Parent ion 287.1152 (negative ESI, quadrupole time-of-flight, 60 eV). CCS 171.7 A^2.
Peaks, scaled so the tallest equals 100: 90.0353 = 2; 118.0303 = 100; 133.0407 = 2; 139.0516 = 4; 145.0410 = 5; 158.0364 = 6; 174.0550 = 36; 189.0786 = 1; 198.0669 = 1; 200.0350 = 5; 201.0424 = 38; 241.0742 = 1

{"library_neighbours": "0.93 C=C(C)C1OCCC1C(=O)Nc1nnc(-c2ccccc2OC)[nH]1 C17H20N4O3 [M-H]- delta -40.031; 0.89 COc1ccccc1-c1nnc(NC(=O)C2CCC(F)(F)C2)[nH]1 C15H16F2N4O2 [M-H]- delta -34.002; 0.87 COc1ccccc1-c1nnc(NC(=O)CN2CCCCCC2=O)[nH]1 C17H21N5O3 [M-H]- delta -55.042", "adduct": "[M-H]-", "neutral_mass": "288.1222", "candidate_formulas": "C14H16N4O3 (+0.8 ppm), C8H22Cl2N6O (-2.6 ppm), C11H20ClF3N2O (+3.0 ppm); 28 CHNOPSFCl formulas within 10 ppm", "formula": "C14H16N4O3", "fragments": "201.0424 C9H5N4O2-, 158.0364 C8H4N3O-, 145.0410 C8H5N2O-", "smiles": "n1nc(NC(=O)C2CCOC2)[nH]c1-c1ccccc1OC"}
